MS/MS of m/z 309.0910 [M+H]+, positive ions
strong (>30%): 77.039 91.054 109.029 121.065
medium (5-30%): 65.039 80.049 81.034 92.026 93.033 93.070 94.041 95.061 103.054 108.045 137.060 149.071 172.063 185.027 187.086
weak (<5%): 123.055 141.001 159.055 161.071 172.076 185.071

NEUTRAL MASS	308.0831
FORMULA	C14H16N2O4S
FRAGMENTS	121.065 C8H9O+; 91.054 C7H7+; 77.039 C6H5+
DIAGNOSTIC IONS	77.039 = phenyl
RDBE	8
SMILES	CCOc1ccc(S(=O)(=O)Nc2nocc2C2CC2)cc1
INSTRUMENT	Bruker timsTOF Pro 2
COLLISION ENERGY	40 eV
CCS	171.3
